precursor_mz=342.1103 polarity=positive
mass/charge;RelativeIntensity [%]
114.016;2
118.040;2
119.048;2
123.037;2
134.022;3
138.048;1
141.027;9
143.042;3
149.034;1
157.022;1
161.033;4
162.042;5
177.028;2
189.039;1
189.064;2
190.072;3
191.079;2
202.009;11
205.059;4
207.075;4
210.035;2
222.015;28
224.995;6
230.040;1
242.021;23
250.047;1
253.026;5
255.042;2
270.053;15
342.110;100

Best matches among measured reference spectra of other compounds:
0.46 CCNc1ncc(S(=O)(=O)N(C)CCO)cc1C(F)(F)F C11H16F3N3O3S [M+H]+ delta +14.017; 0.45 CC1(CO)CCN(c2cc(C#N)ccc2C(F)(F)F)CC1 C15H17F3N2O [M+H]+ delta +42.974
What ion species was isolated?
[M+H]+
Deduce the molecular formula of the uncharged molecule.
C12H18F3N3O3S
Which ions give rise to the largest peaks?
270.053 C8H11F3N3O2S+, 253.026 C8H8F3N2O2S+, 242.021 C6H7F3N3O2S+, 224.995 C6H4F3N2O2S+, 161.033 C6H4F3N2+
Structural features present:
alcohol; sulfonamide; pyridine; trifluoromethyl
Predicted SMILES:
FC(F)(F)c1cc(S(=O)(=O)NC(CC)CO)cnc1NCC
Compound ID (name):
6-(ethylamino)-N-[(2R)-1-hydroxybutan-2-yl]-5-(trifluoromethyl)pyridine-3-sulfonamide
Which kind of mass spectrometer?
Bruker timsTOF Pro 2
Collision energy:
stepped 20/40/60 eV
CCS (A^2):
174.8
